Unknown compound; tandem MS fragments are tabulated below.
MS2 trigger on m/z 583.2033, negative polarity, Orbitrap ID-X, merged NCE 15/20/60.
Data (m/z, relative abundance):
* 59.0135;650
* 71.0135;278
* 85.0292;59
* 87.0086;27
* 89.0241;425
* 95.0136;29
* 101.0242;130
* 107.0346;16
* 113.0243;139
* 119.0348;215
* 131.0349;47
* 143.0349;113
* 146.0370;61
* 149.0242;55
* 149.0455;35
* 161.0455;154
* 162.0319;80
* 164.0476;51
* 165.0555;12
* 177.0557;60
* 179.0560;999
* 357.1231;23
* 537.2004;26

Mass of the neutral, [M+HCOO]- basis: 583.2033 - 44.9982 = 538.2051 Da
Got 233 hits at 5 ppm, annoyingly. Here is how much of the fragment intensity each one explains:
C22H30F4N4O7 +0.1 ppm, 99%
C26H34O12 +0.1 ppm, 99%
C26H25F3N8O2 -0.3 ppm, 99%
C29H37Cl2FO4 -0.4 ppm, 99%
Result: C26H34O12 (+0.1 ppm, RDBE 10). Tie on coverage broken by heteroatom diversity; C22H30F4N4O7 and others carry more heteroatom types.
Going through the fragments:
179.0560 C6H11O6-, loss of C21H24O8
161.0455 C6H9O5-, loss of C21H26O9
143.0349 C6H7O4-, loss of C21H28O10
119.0348 C4H7O4-, loss of C23H28O10
113.0243 C5H5O3-, loss of C22H30O11; hexuronic-acid or hexose ring fragment
101.0242 C4H5O3-, loss of C23H30O11
89.0241 C3H5O3-, loss of C24H30O11
71.0135 C3H3O2-, loss of C24H32O12
59.0135 C2H3O2-, loss of C25H32O12; acetate or sugar cross-ring ion
What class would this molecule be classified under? Organooxygen compounds / Carbohydrates and carbohydrate conjugates
The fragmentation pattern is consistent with COc1ccc(C(OC2OC(CO)C(O)C(O)C2O)C(CO)Oc2ccc(C=CCO)cc2OC)cc1O, formula C26H34O12.
